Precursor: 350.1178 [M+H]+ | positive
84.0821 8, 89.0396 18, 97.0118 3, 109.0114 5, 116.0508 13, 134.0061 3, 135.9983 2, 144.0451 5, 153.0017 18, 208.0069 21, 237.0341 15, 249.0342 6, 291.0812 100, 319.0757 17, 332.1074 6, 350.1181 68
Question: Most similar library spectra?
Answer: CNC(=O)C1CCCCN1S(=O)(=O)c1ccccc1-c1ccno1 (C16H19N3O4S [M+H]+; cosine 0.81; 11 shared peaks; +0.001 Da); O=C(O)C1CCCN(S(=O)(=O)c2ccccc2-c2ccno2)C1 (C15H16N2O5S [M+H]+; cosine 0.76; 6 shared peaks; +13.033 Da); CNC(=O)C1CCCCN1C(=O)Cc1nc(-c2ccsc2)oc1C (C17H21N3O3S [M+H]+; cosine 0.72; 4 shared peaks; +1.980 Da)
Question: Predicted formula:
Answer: C16H19N3O4S
Question: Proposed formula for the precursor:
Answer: C16H20N3O4S+
Question: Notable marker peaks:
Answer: 84.0821 = tetrahydropyridinium (piperidine type)
Question: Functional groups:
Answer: amide, sulfonamide, benzene ring, piperidine
Question: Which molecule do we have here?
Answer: N-methyl-1-[2-(1,2-oxazol-5-yl)benzenesulfonyl]piperidine-3-carboxamide
Question: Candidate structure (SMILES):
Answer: CNC(=O)C1CCCN(S(=O)(=O)c2ccccc2-c2ccno2)C1
Question: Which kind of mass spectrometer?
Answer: Bruker timsTOF Pro 2
Question: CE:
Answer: stepped 20/40/60 eV
Question: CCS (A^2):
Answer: 171.8
